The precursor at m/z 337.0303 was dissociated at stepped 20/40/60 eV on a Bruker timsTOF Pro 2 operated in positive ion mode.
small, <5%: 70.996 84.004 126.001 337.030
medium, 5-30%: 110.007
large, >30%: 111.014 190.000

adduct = [M+H]+
neutral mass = 336.0214
formula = C12H11F3N2O2S2
fragments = 190.000 C6H8NO2S2+
rdbe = 7
groups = sulfone; aniline nitrogen; benzene ring; thiazole; aryl fluoride
smiles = CS(=O)(=O)Cc1nc(CNc2c(F)cc(F)cc2F)cs1
